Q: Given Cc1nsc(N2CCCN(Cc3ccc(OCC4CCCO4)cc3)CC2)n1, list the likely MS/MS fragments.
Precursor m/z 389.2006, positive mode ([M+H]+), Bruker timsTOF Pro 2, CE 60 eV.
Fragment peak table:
STRONG: 85.0655,107.0497. MEDIUM: 67.0551,77.0394. WEAK: 65.0391,79.0550.
